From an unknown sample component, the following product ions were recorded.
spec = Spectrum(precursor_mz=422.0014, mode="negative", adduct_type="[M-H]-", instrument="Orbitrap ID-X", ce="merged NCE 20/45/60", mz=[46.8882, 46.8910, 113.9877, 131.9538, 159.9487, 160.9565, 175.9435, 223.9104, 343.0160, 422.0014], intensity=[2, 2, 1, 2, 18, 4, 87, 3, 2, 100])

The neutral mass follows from [M-H]- as 422.0014 + 1.0073 = 423.0087 Da.
Exam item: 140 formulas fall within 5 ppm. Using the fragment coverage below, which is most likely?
C14H15Cl2F4NO3S +0.2 ppm, 97%
C11H19Cl2N3O6S2 -1.3 ppm, 97%
C19H15Cl2NO4S -2.9 ppm, 97%
Fragment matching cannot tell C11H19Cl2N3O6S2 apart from C19H15Cl2NO4S; the correct formula is C19H15Cl2NO4S (-2.9 ppm, RDBE 12).
Given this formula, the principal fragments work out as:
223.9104 C6H2Cl2O3S-, loss of C13H12NO
160.9565 C6H3Cl2O-, loss of C13H11NO3S
Cleaved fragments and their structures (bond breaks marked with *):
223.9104 *S(=O)(=O)c1cc(Cl)cc(Cl)c1O
160.9565 *c1cc(Cl)cc(Cl)c1O
Best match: COc1ccc(-c2ccccc2)cc1NS(=O)(=O)c1cc(Cl)cc(Cl)c1O [C19H15Cl2NO4S]
Any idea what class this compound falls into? Benzene and substituted derivatives / Biphenyls and derivatives
